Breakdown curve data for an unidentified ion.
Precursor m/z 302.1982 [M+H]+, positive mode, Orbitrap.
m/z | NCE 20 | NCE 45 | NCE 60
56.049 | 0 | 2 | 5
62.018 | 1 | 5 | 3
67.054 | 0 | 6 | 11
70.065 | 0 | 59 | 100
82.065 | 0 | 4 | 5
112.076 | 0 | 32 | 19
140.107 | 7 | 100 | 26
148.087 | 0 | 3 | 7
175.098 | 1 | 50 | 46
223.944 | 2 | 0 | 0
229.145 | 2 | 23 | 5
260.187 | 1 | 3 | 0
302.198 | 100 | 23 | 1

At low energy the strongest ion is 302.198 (C16H24N5O+), but at high energy 70.065 (C4H8N+) outgrows it.
Fragments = 229.145 C13H17N4+, 175.098 C9H11N4+, 140.107 C8H14NO+, 112.076 C6H10NO+, 70.065 C4H8N+, 67.054 C5H7+
Formula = C16H23N5O
Smiles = CC(=O)N(C)C1CCN(c2cc(C)nc3cc(C)nn23)CC1
